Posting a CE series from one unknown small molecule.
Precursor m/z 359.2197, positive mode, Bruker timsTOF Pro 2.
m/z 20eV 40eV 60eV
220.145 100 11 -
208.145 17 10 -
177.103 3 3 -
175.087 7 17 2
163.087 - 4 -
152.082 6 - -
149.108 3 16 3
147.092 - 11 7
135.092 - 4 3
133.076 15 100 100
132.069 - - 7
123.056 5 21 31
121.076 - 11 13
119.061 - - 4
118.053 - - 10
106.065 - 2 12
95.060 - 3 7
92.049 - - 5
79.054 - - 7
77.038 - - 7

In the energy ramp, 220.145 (C12H18N3O+) starts as the base peak and 133.076 (C8H9N2+) ends as it.
Adduct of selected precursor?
[M+H]+
Key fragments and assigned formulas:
220.145 C12H18N3O+; 208.145 C11H18N3O+; 175.087 C10H11N2O+; 149.108 C9H13N2+; 147.092 C9H11N2+; 133.076 C8H9N2+; 123.056 C6H7N2O+; 121.076 C7H9N2+
Suggest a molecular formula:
C18H26N6O2
Structure, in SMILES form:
CCN1C(=O)CCC(CNC(=O)c2cc(C)n(C)n2)C1c1cnn(C)c1
